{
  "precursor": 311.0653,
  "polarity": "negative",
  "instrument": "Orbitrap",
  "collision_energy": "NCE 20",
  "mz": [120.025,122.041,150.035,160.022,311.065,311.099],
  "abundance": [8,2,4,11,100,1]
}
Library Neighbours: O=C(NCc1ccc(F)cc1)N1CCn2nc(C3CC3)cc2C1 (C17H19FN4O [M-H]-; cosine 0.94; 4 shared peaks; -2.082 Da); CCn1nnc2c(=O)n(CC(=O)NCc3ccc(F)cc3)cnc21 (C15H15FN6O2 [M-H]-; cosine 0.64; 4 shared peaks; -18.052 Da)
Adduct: [M-H]-
Candidate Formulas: C11H16Cl2F2N4 (+1.8 ppm), C17H13FN2OS (-2.2 ppm), C18H14FO2P (+3.3 ppm), C11H18ClF5S (-3.9 ppm), C17H10F2N2O2 (+4.9 ppm); 38 CHNOPSFCl formulas within 5 ppm
Formula: C17H13FN2OS
Precursor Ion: C17H12FN2OS-
Fragments: 160.022 C9H6NS-
Smiles: c1(F)ccc(CNC(=O)c2ccc(-c3ccsc3)nc2)cc1
Name: N-[(4-FLUOROPHENYL)METHYL]-6-(THIOPHEN-3-YL)PYRIDINE-3-CARBOXAMIDE
